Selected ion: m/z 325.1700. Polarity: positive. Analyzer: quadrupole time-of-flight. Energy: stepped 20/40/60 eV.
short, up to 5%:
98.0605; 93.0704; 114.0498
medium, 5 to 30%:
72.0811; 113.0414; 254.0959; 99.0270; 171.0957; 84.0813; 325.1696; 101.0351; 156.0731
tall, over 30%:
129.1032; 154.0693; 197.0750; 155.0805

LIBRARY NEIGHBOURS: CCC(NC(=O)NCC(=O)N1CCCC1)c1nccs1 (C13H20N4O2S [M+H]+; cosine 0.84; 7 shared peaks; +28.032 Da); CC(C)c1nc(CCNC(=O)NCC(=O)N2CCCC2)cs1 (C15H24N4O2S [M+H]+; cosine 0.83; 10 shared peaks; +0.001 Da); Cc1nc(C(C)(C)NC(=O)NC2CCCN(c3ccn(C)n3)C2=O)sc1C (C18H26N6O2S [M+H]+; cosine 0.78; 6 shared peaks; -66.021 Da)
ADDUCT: [M+H]+
CANDIDATE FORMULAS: C23H20N2 (+0.2 ppm), C15H21F5N2 (+0.7 ppm), C15H24N4O2S (+2.2 ppm); 32 CHNOPSFCl formulas within 10 ppm
FORMULA: C15H24N4O2S
FRAGMENTS: 254.0959 C11H16N3O2S+; 197.0750 C9H13N2OS+; 171.0957 C8H15N2S+; 155.0805 C7H11N2O2+; 154.0693 C8H12NS+; 129.1032 C6H13N2O+; 84.0813 C5H10N+; 72.0811 C4H10N+
SMILES: CC(C)(C)c1csc(CNC(=O)NCC(=O)N2CCCC2)n1
